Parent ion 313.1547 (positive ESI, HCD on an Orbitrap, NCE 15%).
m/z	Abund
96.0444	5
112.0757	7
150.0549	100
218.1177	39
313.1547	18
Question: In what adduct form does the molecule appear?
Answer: [M+H]+
Question: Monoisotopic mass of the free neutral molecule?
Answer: 312.1474
Question: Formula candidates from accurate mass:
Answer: C18H20N2O3 (+0.1 ppm), C11H20N8OS (-2.1 ppm), C13H21ClN6O (+2.8 ppm), C13H23F3N2OS (-2.9 ppm); 17 CHNOPSFCl formulas within 5 ppm
Question: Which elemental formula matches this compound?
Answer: C18H20N2O3
Question: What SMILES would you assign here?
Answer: CC1CN(C(=O)CCn2ccccc2=O)Cc2ccccc2O1
